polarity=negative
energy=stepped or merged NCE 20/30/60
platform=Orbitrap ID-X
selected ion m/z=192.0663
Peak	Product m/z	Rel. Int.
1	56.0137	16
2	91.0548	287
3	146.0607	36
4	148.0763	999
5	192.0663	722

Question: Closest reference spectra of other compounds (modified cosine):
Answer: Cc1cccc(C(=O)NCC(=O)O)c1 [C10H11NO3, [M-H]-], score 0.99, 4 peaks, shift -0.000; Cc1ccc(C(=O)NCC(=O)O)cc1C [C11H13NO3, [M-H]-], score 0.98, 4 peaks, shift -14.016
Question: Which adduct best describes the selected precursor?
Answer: [M-H]-
Question: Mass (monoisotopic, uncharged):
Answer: 193.0739
Question: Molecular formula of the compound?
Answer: C10H11NO3
Question: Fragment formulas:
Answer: 148.0763 C9H10NO-, 146.0607 C9H8NO-, 91.0548 C7H7-
Question: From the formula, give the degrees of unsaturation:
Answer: 6
Question: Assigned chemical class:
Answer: Carboxylic acids and derivatives
Question: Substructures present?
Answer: carboxylic acid; amide; benzene ring
Question: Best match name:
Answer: 4-Methylhippuric acid
Question: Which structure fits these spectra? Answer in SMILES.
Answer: Cc1ccc(C(=O)NCC(=O)O)cc1
